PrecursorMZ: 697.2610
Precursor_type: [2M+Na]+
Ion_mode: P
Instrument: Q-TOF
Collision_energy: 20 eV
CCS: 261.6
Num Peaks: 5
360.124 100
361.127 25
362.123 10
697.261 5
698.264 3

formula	C17H23NO4S
precursor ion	C34H46N2NaO8S2+
rdbe	7
